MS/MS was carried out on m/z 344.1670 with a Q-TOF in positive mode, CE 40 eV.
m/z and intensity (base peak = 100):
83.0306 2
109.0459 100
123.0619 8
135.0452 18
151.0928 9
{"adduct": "[M+H]+", "formula": "C20H22FNO3", "precursor_ion": "C20H23FNO3+", "smiles": "CC(C)C(c1ccc(F)cc1)N(C)C(=O)Cc1ccc2c(c1)OCO2"}
